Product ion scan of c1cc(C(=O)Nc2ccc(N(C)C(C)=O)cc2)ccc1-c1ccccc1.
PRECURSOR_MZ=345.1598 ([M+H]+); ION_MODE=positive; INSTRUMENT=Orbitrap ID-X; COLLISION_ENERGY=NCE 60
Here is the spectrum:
181.0645 999
153.0694 442
121.0756 142
152.0617 96
171.0802 32
